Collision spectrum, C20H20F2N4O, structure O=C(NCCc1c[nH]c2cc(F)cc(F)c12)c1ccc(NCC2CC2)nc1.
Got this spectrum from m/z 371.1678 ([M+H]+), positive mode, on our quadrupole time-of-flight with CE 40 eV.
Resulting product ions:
93.045,0.04(C5H5N2+) 121.040,1.00(C6H5N2O+) 133.040,0.18(C7H5N2O+) 138.067,0.04(C6H8N3O+) 148.100,0.12(C9H12N2+) 150.067,0.06(C7H8N3O+) 162.067,0.07(C8H8N3O+) 175.087,0.27(C10H11N2O+) 177.101,0.02(C10H13N2O+) 179.055,0.03(C10H7F2N+) 180.063,0.36(C10H8F2N+) 192.114,0.04(C10H14N3O+) 204.114,0.12(C11H14N3O+) 317.121,0.03(C16H15F2N4O+) 329.119,0.03 371.167,0.10(C20H21F2N4O+)
